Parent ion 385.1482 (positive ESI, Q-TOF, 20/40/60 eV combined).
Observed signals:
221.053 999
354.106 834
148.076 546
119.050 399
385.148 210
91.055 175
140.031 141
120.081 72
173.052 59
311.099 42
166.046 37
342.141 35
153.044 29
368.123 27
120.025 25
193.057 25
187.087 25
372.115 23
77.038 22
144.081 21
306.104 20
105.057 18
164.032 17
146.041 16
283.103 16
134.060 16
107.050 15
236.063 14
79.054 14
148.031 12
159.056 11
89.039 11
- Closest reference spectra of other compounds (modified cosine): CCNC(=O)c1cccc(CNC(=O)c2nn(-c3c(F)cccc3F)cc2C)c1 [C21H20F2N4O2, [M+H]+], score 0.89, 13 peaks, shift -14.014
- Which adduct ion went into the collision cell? [M+H]+
- Neutral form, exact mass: 384.1398
- Formulas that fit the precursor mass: C11H21FN6O8 (+1.1 ppm), C20H18F2N4O2 (+3.0 ppm), C15H24F3N2O4P (-4.3 ppm), C16H21FN4O6 (-9.3 ppm); 126 CHNOPSFCl formulas within 10 ppm
- Neutral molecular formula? C20H18F2N4O2
- Identify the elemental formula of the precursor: C20H19F2N4O2+
- functional_groups: amide; benzene ring; pyrazole; aryl fluoride
- Assigned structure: CNC(=O)c1cccc(CNC(=O)c2nn(-c3c(F)cccc3F)cc2C)c1
